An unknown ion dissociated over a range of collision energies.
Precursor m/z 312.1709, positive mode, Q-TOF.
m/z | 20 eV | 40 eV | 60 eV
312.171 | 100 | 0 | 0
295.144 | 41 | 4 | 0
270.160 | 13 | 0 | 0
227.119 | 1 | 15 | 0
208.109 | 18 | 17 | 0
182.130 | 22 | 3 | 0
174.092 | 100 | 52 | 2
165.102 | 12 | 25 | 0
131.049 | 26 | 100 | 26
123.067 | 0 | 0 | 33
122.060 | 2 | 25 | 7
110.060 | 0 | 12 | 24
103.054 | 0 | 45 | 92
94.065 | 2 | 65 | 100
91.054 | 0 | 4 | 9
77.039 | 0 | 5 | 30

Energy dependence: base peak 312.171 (C18H22N3O2+) at low CE -> 94.065 (C6H8N+) at high CE.
Adduct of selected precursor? [M+H]+. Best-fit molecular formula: C18H21N3O2. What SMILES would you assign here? Cn1ccc(CN2CCNC(=O)CC2c2ccccc2)cc1=O. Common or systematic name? 1-[(1-methyl-2-oxo-1,2-dihydropyridin-4-yl)methyl]-7-phenyl-1,4-diazepan-5-one.
